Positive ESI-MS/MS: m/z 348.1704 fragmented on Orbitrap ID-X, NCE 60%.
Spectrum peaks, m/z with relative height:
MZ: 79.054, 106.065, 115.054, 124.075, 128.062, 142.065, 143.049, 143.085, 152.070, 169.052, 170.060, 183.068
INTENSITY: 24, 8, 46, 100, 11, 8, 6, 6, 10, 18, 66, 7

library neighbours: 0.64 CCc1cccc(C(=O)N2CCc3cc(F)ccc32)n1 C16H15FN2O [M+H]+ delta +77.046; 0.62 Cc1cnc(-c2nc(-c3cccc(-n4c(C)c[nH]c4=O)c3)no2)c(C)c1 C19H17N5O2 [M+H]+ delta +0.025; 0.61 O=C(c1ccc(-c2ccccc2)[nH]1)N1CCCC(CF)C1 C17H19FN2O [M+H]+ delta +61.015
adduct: [M+H]+
neutral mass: 347.1634
candidate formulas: C21H21N3O2 (-0.7 ppm), C13H25N5O4S (+1.1 ppm), C16H22ClN7 (+1.7 ppm), C11H27F2N5OS2 (+1.8 ppm); 23 CHNOPSFCl formulas within 5 ppm
formula: C21H21N3O2
fragments: 183.068 C12H9NO+; 170.060 C11H8NO+; 169.052 C11H7NO+; 143.049 C10H7O+; 142.065 C10H8N+; 128.062 C10H8+; 115.054 C9H7+; 106.065 C7H8N+
rdbe: 13
groups: amide, benzene ring, pyridine
smiles: CCOc1ccc2ccccc2c1C=NNC(=O)c1ccc(CC)cn1
